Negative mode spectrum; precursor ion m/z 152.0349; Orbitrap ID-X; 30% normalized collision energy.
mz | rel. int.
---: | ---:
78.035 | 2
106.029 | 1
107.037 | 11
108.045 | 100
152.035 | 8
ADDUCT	[M-H]-
CANDIDATE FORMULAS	C5H9F2NS (-1.3 ppm), C7H7NO3 (-2.7 ppm)
FORMULA	C7H7NO3
PRECURSOR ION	C7H6NO3-
NEUTRAL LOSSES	CO2 (carbon dioxide) to 108.045
SMILES	Nc1ccc(O)c(C(=O)O)c1
NAME	5-Aminosalicylic acid
